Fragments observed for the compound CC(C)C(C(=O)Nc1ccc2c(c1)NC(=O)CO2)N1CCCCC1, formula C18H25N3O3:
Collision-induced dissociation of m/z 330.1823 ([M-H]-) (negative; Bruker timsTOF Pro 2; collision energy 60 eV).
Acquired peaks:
mz|I(rel)|ion
120.033|100|C6H4N2O-
121.041|77|C6H5N2O-
133.040|59|C7H5N2O-
162.042|55|C8H6N2O2-
148.027|44|C7H4N2O2-
161.034|38|C8H5N2O2-
91.030|37|C5H3N2-
175.013|33|C8H3N2O3-
